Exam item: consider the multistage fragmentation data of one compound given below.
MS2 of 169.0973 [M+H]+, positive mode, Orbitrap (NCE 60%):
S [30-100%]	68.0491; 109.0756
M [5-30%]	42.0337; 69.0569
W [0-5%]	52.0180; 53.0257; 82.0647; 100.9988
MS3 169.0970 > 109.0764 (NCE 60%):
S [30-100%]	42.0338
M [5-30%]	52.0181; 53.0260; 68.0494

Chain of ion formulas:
C8H13N2O2+ -(C2H4O2)-> C6H9N2+
Write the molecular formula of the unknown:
C8H12N2O2
Please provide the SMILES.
Cc1n[nH]c(C)c1CCC(=O)O
